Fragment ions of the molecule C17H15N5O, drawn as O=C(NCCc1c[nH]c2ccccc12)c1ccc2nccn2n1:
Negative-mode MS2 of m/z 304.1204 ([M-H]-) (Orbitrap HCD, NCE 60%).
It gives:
118.0404|100, 41.9980|24 CNO-, 91.0295|20
